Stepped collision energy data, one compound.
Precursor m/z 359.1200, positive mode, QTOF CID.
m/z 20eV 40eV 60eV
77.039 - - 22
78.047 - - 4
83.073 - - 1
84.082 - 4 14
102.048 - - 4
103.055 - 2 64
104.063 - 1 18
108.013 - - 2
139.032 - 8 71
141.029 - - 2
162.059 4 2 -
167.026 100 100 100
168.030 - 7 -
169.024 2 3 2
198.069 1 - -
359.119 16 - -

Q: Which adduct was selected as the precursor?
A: [M+H]+
Q: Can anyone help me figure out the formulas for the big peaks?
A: 167.026 C9H8ClO+, 139.032 C8H8Cl+, 104.063 C8H8+, 103.055 C8H7+, 84.082 C5H10N+, 77.039 C6H5+
Q: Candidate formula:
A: C16H23ClN2O3S
Q: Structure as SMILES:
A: Cc1cc(Cl)c(C(=O)N(C)C2CCN(S(C)(=O)=O)CC2)cc1C
Q: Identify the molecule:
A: 2-chloro-N-(1-methanesulfonylpiperidin-4-yl)-N,4,5-trimethylbenzamide
